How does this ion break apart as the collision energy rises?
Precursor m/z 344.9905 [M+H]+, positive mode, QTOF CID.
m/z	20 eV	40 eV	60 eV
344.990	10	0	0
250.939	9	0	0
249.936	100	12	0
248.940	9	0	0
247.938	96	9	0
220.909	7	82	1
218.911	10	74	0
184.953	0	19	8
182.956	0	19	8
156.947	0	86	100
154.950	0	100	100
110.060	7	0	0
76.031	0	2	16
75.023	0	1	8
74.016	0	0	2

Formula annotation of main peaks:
247.938 C7H7BrNO2S+, 218.911 C6H4BrO2S+, 154.950 C6H4Br+, 76.031 C6H4+
Which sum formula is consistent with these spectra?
C12H13BrN2O3S
Candidate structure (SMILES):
C#CCNC(=O)CCNS(=O)(=O)c1ccccc1Br
